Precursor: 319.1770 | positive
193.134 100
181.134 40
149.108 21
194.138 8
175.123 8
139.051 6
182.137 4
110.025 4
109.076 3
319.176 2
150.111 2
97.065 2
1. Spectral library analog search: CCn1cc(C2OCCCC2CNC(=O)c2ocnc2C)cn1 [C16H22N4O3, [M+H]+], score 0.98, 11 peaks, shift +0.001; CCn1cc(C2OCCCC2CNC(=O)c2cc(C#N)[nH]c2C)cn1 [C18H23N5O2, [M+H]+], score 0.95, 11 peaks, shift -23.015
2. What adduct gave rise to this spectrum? [M+H]+
3. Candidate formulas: C16H22N4O3 (+1.7 ppm), C11H23ClN8O (+4.4 ppm), C14H19FN8 (-6.1 ppm), C16H22F4N2 (-6.9 ppm); 23 CHNOPSFCl formulas within 10 ppm
4. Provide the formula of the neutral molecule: C16H22N4O3
5. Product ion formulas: 193.134 C11H17N2O+, 181.134 C10H17N2O+, 175.123 C11H15N2+, 149.108 C9H13N2+, 139.051 C6H7N2O2+
6. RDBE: 8
7. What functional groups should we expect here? amide; pyrazole
8. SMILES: CCn1cc(C2OCCCC2CNC(=O)c2ncoc2C)cn1
9. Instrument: Bruker timsTOF Pro 2
10. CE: 20 eV
11. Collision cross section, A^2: 258.7
